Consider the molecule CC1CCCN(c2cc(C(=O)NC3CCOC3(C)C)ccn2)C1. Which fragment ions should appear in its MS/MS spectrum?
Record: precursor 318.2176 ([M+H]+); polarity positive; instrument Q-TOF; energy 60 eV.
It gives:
106.053[33] 107.061[19] 121.040[31] 121.076[21] 133.040[31] 133.077[21] 135.092[37] 138.067[26] 150.067[84] 161.108[24] 176.131[100] 191.154[24] 203.154[20] 205.171[29] 218.130[21] 220.145[23]
